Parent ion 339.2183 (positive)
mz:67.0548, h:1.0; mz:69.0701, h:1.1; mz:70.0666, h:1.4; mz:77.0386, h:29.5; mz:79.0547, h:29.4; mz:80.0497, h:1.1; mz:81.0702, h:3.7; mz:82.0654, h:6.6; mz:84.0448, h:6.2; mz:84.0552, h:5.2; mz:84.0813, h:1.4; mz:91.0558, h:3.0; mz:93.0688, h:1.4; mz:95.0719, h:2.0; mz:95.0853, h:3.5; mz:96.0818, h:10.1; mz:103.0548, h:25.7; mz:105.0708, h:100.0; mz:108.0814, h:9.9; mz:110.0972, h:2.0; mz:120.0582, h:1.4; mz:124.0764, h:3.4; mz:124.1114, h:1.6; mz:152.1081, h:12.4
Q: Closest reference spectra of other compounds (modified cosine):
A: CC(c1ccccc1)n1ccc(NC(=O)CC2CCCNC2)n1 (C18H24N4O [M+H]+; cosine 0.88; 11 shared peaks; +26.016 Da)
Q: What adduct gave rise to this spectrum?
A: [M+H]+
Q: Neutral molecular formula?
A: C20H26N4O
Q: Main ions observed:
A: 152.1081 C9H14NO+, 105.0708 C8H9+, 103.0548 C8H7+, 79.0547 C6H7+, 77.0386 C6H5+
Q: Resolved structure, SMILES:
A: O=C(Nc1ccnn1CCc1ccccc1)C1CC1C1CCNCC1
Q: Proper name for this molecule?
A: (1R,2S)-N-[1-(2-phenylethyl)-1H-pyrazol-5-yl]-2-(piperidin-4-yl)cyclopropane-1-carboxamide
Q: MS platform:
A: Bruker timsTOF Pro 2
Q: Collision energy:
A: 60 eV
Q: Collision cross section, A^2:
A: 181.1
